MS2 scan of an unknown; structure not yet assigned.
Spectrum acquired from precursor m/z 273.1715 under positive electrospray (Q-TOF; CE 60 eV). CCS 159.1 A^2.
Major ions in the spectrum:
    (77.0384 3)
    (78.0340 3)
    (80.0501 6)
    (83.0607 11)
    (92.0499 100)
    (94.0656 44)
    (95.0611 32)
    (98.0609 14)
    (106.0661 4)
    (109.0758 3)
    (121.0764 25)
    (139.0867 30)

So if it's [M+H]+, the molecule itself is 273.1715 - 1.0073 = 272.1642 Da.
Q: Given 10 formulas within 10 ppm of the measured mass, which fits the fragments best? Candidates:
C15H20N4O +1.9 ppm, 100%
C12H21FN4O2 -2.3 ppm, 100%
C13H25N2O2P -4.2 ppm, 100%
Fragment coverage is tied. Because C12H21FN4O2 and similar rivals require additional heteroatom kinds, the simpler C15H20N4O is chosen (+1.9 ppm; RDBE 8).
Which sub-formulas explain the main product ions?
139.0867 C7H11N2O+, loss of C8H10N2
121.0764 C7H9N2+, loss of C8H12N2O
106.0661 C7H8N+, loss of C8H13N3O
98.0609 C5H8NO+, loss of C10H13N3
95.0611 C5H7N2+, loss of C10H14N2O
94.0656 C6H8N+, loss of C9H13N3O
92.0499 C6H6N+, loss of C9H15N3O
83.0607 C4H7N2+, loss of C11H14N2O
80.0501 C5H6N+, loss of C10H15N3O
Fragment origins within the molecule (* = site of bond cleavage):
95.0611 *Cn1cc(C)cn1
94.0656 *Cc1cccnc1
92.0499 *Cc1cccnc1
83.0607 *n1cc(C)cn1
The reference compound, C(C1CN(Cc2cccnc2)CCO1)n1cc(C)cn1, has the formula C15H20N4O.
